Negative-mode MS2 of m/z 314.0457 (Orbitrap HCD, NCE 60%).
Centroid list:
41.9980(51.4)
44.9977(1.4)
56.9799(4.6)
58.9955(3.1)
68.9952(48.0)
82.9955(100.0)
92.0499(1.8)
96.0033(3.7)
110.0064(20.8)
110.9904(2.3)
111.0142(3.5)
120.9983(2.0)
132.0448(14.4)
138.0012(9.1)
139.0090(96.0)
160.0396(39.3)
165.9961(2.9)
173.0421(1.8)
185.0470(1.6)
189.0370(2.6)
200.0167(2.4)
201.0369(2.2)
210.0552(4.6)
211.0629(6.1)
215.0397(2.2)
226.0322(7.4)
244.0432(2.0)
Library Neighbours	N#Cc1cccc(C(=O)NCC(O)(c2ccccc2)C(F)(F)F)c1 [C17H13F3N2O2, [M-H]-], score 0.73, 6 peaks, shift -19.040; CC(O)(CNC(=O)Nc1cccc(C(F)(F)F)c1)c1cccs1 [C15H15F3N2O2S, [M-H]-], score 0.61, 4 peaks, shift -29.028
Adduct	[M-H]-
Candidate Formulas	C9H15F2N3O3S2 (+2.2 ppm), C14H12F3NO2S (-3.5 ppm), C14H9F4NO3 (+3.6 ppm), C20H10FNS (+3.7 ppm); 35 CHNOPSFCl formulas within 5 ppm
Formula	C14H12F3NO2S
Precursor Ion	C14H11F3NO2S-
Fragments	226.0322 C13H8NOS-; 160.0396 C9H6NO2-; 139.0090 C6H5NOS-; 138.0012 C6H4NOS-; 132.0448 C8H6NO-; 68.9952 CF3-; 41.9980 CNO-
Diagnostic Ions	41.9980 = cyanate
Smiles	O=C(NCC(O)(c1ccccc1)C(F)(F)F)c1ccsc1
